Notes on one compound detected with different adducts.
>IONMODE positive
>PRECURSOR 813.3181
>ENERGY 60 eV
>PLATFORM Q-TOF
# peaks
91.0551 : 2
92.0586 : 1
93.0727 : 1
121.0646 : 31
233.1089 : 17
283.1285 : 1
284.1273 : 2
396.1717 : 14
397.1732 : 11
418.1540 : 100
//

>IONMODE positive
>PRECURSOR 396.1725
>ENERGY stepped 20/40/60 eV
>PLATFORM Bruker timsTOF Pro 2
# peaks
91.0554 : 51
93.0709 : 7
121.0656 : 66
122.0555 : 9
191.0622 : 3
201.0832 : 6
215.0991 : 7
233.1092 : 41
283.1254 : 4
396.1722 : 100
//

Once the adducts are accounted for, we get 395.1644 from 813.3181 as [2M+Na]+, 395.1652 from 396.1725 as [M+H]+.
Formula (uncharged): C22H22FN3O3
Product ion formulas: from the [2M+Na]+ precursor, 418.1540 C22H22FN3NaO3+, 233.1089 C13H14FN2O+, 121.0646 C8H9O+
What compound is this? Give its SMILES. COc1ccccc1CNC(=O)C1CCOC1c1cnn(-c2ccccc2F)c1
